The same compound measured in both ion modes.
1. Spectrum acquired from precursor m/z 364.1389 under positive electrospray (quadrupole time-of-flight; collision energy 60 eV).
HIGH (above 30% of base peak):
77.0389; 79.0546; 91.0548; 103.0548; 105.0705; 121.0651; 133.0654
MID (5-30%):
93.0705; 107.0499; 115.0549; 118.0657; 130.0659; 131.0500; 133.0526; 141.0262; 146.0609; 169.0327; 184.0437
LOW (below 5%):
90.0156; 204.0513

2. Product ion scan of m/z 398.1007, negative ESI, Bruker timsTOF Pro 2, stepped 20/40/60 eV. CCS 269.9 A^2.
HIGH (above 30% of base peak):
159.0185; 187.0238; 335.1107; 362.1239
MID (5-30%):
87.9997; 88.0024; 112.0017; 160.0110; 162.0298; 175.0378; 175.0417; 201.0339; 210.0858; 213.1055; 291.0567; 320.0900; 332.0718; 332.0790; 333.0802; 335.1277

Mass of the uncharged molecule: 363.1316 from 364.1389 as [M+H]+; 363.1313 from 398.1007 as [M+Cl]-.
Formula	C17H16F3N5O
Fragments	from the [M+Cl]- precursor, 362.1239 C17H15F3N5O-, 335.1107 C16H14F3N4O-, 187.0238 C6H2F3N4-
Smiles	c1c(OCC)cccc1C1CC1Nc1ccc2nnc(C(F)(F)F)n2n1
